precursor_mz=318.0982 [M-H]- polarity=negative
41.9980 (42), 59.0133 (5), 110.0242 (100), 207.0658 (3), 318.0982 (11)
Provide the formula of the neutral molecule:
C16H17NO6
Main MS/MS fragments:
110.0242 C5H4NO2-; 59.0133 C2H3O2-; 41.9980 CNO-
Fingerprint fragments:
59.0133 = acetate or sugar cross-ring ion, 41.9980 = cyanate
Suggested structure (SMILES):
COc1ccc(C(CC(=O)O)NC(=O)c2ccco2)cc1OC
Instrument:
Orbitrap ID-X
Collision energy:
NCE 30%
